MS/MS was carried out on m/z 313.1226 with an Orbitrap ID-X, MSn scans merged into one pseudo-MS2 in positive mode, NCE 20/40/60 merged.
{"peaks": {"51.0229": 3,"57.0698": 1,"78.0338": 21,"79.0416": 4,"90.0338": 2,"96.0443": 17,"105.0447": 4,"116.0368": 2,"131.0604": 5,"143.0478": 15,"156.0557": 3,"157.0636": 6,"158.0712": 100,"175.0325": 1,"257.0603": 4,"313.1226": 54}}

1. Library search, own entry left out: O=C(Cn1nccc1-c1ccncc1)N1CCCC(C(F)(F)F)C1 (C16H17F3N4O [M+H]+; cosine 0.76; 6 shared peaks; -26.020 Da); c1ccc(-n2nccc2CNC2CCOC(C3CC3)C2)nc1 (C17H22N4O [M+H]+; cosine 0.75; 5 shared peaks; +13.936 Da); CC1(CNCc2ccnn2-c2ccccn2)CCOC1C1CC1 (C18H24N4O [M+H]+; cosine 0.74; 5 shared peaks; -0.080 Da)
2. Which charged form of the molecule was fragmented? [M+H]+
3. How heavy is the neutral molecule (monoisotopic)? 312.1157
4. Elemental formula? C15H16N6S
5. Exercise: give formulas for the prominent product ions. 257.0603 C11H9N6S+; 131.0604 C8H7N2+
6. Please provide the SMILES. c1ccn2c(-c3nnc4sc(C(C)(C)C)nn34)c(C)nc2c1
